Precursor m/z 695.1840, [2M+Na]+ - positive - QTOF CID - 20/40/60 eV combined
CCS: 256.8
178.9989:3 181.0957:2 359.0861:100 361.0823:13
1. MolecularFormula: C16H20N2O2S2
2. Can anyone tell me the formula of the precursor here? C32H40N4NaO4S4+
3. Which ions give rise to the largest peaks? 359.0861 C16H20N2NaO2S2+
4. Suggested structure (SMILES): O=C(NCCC1CCCO1)NC(c1cccs1)c1cccs1
5. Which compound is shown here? 1-[bis(thiophen-2-yl)methyl]-3-[2-(oxolan-2-yl)ethyl]urea
